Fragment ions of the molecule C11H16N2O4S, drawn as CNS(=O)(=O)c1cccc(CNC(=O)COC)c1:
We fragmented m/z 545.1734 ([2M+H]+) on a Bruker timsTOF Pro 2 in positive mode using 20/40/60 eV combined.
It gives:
mz,intensity
91.0549,20
155.0163,34
184.0437,53
186.0377,5
213.0688,5
273.0905,100
CCS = 214.2
